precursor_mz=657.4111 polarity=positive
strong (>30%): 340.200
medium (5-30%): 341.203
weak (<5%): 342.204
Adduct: [2M+Na]+. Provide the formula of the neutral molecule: C18H27N3O2. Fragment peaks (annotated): 340.200 C18H27N3NaO2+. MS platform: Bruker timsTOF Pro 2. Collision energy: 40 eV. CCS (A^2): 254.3.
